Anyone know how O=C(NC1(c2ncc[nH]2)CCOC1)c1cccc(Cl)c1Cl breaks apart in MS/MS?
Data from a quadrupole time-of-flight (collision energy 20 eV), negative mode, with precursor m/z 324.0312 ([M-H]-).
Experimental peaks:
135.057 100 C7H7N2O-
187.968 79 C7H4Cl2NO-
324.031 23 C14H12Cl2N3O2-
107.061 9 C6H7N2-
Ion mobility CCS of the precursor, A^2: 169.7
